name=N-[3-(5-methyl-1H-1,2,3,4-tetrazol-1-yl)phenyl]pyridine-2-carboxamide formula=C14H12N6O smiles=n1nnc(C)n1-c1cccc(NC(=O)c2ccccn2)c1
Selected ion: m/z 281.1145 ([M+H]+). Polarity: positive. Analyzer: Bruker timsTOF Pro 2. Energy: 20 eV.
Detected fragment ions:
78.0341:82, 106.0295:41, 131.0610:8, 194.0718:13, 235.0981:100, 236.0956:25, 238.0979:41, 281.1148:48
